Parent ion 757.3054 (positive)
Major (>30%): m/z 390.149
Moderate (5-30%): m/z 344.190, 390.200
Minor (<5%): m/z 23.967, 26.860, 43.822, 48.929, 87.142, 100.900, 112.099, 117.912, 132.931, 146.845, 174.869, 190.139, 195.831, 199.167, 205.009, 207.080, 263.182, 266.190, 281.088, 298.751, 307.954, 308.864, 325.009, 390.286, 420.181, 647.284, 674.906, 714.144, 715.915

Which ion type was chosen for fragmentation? [2M+Na]+. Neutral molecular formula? C22H22FNO3. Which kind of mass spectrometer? Bruker timsTOF Pro 2. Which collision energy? 20/40/60 eV combined. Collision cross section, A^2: 287.5.
